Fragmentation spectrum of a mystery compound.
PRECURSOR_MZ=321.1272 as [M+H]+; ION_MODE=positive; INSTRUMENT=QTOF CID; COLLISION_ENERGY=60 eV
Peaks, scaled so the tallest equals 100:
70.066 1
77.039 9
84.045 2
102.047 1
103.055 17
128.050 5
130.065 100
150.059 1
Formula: C16H20N2O3S
Smiles: CS(=O)(=O)C1CCN(C(=O)CCn2ccc3ccccc32)C1
